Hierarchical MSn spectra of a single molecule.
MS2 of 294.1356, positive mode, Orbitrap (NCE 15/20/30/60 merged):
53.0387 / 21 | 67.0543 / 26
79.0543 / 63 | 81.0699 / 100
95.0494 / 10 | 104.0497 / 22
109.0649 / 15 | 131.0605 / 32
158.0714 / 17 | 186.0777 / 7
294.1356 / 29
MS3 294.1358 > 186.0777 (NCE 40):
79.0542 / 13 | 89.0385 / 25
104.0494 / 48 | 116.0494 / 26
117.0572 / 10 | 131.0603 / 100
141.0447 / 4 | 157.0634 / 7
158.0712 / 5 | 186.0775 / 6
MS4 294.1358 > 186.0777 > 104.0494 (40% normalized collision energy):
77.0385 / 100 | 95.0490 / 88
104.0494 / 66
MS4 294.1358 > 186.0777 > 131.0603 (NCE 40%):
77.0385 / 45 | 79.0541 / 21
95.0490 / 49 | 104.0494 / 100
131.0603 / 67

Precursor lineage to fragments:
C16H16N5O+ -(C7H8O)-> C9H8N5+ -(CHN3)-> C8H7N2+
ADDUCT: [M+H]+
FORMULA: C16H15N5O
SMILES: c1ccc(-c2n[nH]nc2-c2noc(C3CC4(CC4)C3)n2)cc1
